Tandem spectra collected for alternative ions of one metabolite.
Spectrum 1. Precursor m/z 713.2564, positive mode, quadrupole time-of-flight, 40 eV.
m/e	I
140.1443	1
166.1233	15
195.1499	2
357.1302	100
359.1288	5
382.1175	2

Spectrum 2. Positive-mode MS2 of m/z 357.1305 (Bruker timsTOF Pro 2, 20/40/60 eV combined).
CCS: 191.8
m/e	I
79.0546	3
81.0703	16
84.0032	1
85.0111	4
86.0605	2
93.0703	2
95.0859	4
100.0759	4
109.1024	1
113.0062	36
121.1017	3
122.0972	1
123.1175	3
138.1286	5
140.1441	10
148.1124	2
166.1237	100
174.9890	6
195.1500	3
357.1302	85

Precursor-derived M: 356.1246 from 713.2564 as [2M+H]+, 356.1232 from 357.1305 as [M+H]+.
Give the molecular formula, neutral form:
C16H24N2O3S2
Fragment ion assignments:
from the [2M+H]+ precursor, 357.1302 C16H25N2O3S2+; 166.1233 C10H16NO+
Proposed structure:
CS(=O)(=O)c1ccc(CNC(=O)N2CCC(C3CCCC3)C2)s1
